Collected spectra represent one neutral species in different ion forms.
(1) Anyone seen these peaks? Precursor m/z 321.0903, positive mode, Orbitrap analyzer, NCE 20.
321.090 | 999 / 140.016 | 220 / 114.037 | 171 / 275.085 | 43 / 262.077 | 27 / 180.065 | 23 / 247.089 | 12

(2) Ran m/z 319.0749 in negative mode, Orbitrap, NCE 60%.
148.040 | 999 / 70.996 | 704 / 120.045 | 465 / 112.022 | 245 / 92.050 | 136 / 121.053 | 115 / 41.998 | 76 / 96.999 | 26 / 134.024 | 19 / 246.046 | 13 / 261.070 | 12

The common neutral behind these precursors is 320.0830 from 321.0903 as [M+H]+, 320.0822 from 319.0749 as [M-H]-.
Formula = C15H16N2O4S
Fragments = from the [M-H]- precursor, 148.040 C8H6NO2-, 121.053 C7H7NO-, 120.045 C7H6NO-, 112.022 C5H6NS-, 92.050 C6H6N-
Smiles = O(CC(=O)O)c1ccc(NC(=O)c2sc(C)nc2C)c(C)c1
